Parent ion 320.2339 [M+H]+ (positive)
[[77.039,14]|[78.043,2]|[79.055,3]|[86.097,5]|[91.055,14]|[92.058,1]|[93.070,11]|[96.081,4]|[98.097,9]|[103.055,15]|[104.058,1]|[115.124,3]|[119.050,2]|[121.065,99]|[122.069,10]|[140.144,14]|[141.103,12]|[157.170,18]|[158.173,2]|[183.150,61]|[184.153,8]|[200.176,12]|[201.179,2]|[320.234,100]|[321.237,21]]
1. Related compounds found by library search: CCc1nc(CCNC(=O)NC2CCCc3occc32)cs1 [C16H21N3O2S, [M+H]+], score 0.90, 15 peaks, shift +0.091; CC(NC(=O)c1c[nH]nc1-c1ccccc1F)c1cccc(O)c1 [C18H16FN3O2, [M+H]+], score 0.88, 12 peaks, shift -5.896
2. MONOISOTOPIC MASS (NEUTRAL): 319.2260
3. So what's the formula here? C18H29N3O2
4. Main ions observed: 183.150 C10H19N2O+, 157.170 C9H21N2+, 121.065 C8H9O+
5. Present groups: tertiary amine; urea; piperidine; furan
6. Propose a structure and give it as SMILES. CC(C)N1CCCC(CNC(=O)NC2CCCc3occc32)C1
7. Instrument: Bruker timsTOF Pro 2
8. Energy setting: stepped 20/40/60 eV
9. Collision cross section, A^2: 185.8
